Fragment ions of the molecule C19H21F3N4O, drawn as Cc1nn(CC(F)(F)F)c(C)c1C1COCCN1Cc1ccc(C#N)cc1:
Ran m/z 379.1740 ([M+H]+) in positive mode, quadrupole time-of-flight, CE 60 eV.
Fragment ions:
<mzs>89.039 109.077 116.050 123.092 124.037 131.061 135.092 150.054 191.080 205.095 221.090</mzs>
<intensities>17 3 100 2 6 4 3 3 9 5 8</intensities>
<annotation>"" "" "C8H6N+" "C7H11N2+" "" "C8H7N2+" "" "" "C8H10F3N2+" "C9H12F3N2+" "C9H12F3N2O+"</annotation>
